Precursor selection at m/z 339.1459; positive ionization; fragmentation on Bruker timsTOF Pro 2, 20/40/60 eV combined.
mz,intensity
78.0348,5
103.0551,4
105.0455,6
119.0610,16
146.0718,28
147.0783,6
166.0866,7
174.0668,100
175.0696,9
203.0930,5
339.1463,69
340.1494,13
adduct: [M+H]+
formula: C18H18N4O3
smiles: Cc1cc2ncc(C(=O)NCC(C(=O)O)c3ccccc3)c(C)n2n1
name: 3-({2,7-dimethylpyrazolo[1,5-a]pyrimidin-6-yl}formamido)-2-phenylpropanoic acid
